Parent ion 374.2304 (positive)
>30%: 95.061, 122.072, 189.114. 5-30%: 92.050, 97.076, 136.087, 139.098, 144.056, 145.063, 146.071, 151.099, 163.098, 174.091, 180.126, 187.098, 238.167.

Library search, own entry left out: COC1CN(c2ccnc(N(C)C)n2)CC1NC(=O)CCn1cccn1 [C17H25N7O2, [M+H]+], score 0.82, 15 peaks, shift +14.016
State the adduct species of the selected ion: [M+H]+
Formulas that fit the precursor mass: C18H27N7O2 (+1.3 ppm), C12H29F2N7O4 (-4.8 ppm), C11H32FN9S2 (+6.7 ppm); 38 CHNOPSFCl formulas within 10 ppm
Based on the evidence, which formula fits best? C18H27N7O2
Structural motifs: amide; methoxy; pyrrolidine; pyrazole; pyrimidine
Putative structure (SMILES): COC1CN(c2ccnc(N(C)C)n2)CC1NC(=O)CCc1cnn(C)c1
Which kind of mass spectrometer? Bruker timsTOF Pro 2
Collision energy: 60 eV
Collision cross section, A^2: 183.1
